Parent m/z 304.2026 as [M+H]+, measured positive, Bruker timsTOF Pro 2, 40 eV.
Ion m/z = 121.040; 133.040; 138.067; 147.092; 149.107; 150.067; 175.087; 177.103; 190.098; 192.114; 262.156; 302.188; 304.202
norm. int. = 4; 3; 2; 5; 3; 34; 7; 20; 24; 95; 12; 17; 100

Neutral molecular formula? C17H25N3O2
Substructure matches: amide, alcohol, aniline nitrogen, pyridine, pyrrolidine
Canonical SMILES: O=C(NC1CCC(CO)CC1)c1ccc(N2CCCC2)nc1
